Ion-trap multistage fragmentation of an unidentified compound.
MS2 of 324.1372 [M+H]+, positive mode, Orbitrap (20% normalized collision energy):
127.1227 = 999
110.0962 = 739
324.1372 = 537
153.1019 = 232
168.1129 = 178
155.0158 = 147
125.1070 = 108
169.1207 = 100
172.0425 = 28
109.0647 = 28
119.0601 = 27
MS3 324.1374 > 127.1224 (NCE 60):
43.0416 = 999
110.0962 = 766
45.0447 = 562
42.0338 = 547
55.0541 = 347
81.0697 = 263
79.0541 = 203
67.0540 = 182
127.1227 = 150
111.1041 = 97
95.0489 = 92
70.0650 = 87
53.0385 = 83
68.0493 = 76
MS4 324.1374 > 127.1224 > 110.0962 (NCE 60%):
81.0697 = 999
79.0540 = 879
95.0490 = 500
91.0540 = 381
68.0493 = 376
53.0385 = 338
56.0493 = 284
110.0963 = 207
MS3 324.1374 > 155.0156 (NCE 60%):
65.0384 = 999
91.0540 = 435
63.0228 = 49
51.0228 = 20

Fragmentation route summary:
C15H22N3O3S+ -(C8H7NO3S)-> C7H15N2+ -(H3N)-> C7H12N+
C15H22N3O3S+ -(C8H15N3O)-> C7H7O2S+
{"formula": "C15H21N3O3S", "class": "Benzenesulfonamides", "smiles": "C1CCC2CN(NC(=O)NS(=O)(=O)c3ccc(C)cc3)CC12", "name": "gliclazide"}
